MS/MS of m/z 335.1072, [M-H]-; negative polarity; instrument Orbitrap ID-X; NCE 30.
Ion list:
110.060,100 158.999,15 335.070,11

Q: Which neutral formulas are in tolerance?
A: C16H20N2O4S (+0.3 ppm), C11H18ClF5N4 (+1.4 ppm), C15H22ClFO5 (+1.5 ppm), C17H21FN2S2 (+4.3 ppm); 42 CHNOPSFCl formulas within 5 ppm
Q: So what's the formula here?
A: C16H20N2O4S
Q: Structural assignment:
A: CN(C)S(=O)(=O)c1ccc(C(=O)NCCCc2ccccc2)o1
